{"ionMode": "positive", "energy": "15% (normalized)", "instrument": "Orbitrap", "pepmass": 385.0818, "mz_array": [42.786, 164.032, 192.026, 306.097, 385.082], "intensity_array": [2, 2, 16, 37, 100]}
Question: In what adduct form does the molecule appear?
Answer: [M+H]+
Question: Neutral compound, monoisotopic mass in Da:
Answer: 384.0755
Question: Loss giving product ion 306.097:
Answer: CH3O2S
Question: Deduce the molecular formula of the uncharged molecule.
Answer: C17H15F3N2O3S
Question: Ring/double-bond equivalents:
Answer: 10
Question: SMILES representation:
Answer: CS(=O)(=O)c1ccc2c(c1)N(C(=O)c1ccc(C(F)(F)F)cn1)CCC2
